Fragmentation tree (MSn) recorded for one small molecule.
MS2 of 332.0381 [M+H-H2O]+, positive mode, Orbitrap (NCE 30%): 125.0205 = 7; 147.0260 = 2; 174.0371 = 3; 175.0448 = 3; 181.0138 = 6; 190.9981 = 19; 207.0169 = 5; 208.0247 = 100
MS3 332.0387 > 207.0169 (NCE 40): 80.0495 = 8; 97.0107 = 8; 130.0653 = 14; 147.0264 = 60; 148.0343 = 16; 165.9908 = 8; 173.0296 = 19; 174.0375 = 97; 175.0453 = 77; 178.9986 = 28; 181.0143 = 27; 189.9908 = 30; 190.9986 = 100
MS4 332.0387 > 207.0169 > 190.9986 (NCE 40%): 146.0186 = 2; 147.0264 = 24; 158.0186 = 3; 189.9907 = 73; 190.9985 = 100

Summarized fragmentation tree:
C14H13F3NOS2+ -(C4H4F3O)-> C10H9NS2+ -(H2N)-> C10H7S2+
Assigned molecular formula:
C14H14F3NO2S2
Translate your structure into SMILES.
O=C(CCC(F)(F)F)NCC(O)c1ccc(-c2ccsc2)s1
